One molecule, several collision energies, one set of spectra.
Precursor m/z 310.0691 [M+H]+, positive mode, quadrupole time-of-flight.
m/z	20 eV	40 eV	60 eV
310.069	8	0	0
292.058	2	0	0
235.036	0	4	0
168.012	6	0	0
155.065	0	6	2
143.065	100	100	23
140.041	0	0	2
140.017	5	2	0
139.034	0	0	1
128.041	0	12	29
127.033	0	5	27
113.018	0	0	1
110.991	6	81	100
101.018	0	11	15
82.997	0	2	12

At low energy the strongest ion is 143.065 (C6H11N2S+), but at high energy 110.991 (C5H3OS+) outgrows it.
1. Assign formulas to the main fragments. 143.065 C6H11N2S+, 128.041 C5H8N2S+, 127.033 C5H7N2S+, 110.991 C5H3OS+, 101.018 C3H5N2S+, 82.997 C4H3S+
2. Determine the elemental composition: C13H15N3O2S2
3. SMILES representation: CC(C)c1cnc(NC(=O)CNC(=O)c2ccsc2)s1
